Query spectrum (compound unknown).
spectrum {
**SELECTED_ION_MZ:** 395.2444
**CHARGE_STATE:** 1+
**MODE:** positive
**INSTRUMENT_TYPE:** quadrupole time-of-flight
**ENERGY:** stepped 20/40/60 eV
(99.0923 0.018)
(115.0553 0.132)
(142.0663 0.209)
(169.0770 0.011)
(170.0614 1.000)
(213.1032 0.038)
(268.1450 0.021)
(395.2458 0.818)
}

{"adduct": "[M+H]+", "formula": "C23H30N4O2", "smiles": "Cc1ccc2cccc(C(=O)N3CCN(CC(=O)NC4CCCCC4)CC3)c2n1", "name": "N-cyclohexyl-2-[4-(2-methylquinoline-8-carbonyl)piperazin-1-yl]acetamide"}
